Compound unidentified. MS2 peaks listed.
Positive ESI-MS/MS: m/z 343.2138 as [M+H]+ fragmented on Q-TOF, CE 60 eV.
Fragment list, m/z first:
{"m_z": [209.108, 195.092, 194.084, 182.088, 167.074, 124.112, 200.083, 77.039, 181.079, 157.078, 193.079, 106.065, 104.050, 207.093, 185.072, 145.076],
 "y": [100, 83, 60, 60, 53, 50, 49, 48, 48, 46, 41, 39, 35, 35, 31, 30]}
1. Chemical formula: C19H26N4O2
2. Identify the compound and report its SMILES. CC(C)(O)CN1CCCC(c2nn(-c3ccccc3)cc2C(N)=O)C1
3. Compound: 3-[1-(2-hydroxy-2-methylpropyl)piperidin-3-yl]-1-phenyl-1H-pyrazole-4-carboxamide
